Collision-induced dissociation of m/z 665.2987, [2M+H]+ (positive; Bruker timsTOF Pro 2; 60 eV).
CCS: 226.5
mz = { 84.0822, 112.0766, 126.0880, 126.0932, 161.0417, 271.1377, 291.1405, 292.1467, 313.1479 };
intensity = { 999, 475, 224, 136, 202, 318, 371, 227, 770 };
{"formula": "C14H19F3N4O2", "precursor_ion": "C28H39F6N8O4+", "fragments": "126.0932 C7H12NO+, 112.0766 C6H10NO+, 84.0822 C5H10N+", "smiles": "CC(=O)N1CCC(C)(C(=O)Nc2c(C)c(C(F)(F)F)nn2C)C1"}
